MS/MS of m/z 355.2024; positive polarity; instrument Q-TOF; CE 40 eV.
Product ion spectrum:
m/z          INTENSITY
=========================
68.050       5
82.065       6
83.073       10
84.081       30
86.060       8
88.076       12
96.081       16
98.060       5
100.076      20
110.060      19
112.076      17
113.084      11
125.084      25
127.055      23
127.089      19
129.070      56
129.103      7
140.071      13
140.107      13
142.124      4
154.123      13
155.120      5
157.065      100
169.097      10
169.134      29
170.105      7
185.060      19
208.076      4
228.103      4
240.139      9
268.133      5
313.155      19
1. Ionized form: [M+H]+
2. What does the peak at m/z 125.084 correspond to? C7H11NO+
3. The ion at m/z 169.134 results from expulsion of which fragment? C12H10O2
4. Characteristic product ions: 100.076 = methylene-morpholinium
5. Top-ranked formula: C21H26N2O3
6. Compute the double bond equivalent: 10
7. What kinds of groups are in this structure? amide; tertiary amine; benzene ring; morpholine; pyrrolidine
8. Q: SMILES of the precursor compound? CC1CN(C(=O)COc2ccc3ccccc3c2)CC1N1CCOCC1
